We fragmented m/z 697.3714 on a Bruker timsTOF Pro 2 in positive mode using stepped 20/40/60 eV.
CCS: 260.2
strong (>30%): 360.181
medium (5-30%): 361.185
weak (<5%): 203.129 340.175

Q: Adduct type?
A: [2M+Na]+
Q: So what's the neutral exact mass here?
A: 337.1914
Q: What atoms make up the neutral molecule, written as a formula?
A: C16H24FN5O2
